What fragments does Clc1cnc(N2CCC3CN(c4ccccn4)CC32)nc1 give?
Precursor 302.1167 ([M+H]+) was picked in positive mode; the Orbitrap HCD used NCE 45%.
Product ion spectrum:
67.054 : 10 "C5H7+", 79.054 : 9 "C6H7+", 95.060 : 3 "C5H7N2+", 107.060 : 49 "C6H7N2+", 119.060 : 5 "C7H7N2+", 125.015 : 8, 130.016 : 17 "C4H5ClN3+", 142.016 : 17 "C5H5ClN3+", 145.076 : 3 "C9H9N2+", 161.107 : 2 "C10H13N2+", 173.107 : 19 "C11H13N2+", 180.032 : 8 "C8H7ClN3+", 196.063 : 4 "C9H11ClN3+", 208.064 : 100 "C10H11ClN3+", 302.117 : 16 "C15H17ClN5+"
